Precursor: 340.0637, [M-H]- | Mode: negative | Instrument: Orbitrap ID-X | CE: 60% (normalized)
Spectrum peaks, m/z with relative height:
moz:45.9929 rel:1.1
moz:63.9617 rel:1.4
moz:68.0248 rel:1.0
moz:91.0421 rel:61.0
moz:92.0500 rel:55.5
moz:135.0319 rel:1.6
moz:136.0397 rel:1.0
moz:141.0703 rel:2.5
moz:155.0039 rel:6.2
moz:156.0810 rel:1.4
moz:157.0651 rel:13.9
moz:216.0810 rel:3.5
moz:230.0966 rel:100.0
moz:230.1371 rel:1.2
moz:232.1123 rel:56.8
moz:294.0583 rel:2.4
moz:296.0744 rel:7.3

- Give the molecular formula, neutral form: C18H15NO4S
- Connectivity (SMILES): Cc1ccc(S(=O)(=O)Nc2ccccc2C(=O)O)c2ccccc12
